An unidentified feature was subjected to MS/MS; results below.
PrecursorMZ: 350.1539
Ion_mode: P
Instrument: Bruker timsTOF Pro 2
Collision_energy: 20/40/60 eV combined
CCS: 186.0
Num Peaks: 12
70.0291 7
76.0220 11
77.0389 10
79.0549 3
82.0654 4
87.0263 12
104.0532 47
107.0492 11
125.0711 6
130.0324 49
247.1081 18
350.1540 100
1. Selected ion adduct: [M+H]+
2. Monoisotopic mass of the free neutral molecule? 349.1460
3. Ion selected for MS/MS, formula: C17H24N3O3S+
4. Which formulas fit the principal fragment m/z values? 247.1081 C13H15N2O3+; 130.0324 C5H8NOS+; 104.0532 C4H10NS+
5. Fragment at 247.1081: C13H15N2O3+
6. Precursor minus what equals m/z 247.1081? C4H9NS
7. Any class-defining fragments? 77.0389 = phenyl
8. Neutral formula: C17H23N3O3S
9. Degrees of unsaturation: 8
10. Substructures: amide; urea; thioether; benzene ring; pyrrolidine
11. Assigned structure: C1CSCCN1C(=O)NC1CCN(C(=O)COc2ccccc2)C1
12. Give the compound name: N-[1-(2-phenoxyacetyl)pyrrolidin-3-yl]thiomorpholine-4-carboxamide
